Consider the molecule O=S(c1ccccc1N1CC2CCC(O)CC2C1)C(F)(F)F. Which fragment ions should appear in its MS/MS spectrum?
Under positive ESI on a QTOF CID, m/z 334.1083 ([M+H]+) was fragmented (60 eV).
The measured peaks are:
strong (>30%): 136.0221 [C7H6NS+] 150.0374 [C8H8NS+] 176.0533 [C10H10NS+] 188.0537 230.1004
medium (5-30%): 93.0703 [C7H9+] 95.0860 [C7H11+] 109.0111 [C6H5S+] 124.0218 [C6H6NS+] 149.0294 [C8H7NS+] 169.0891 [C12H11N+] 173.0301 174.0375 [C10H8NS+] 187.0453 [C11H9NS+] 202.0691 248.1113
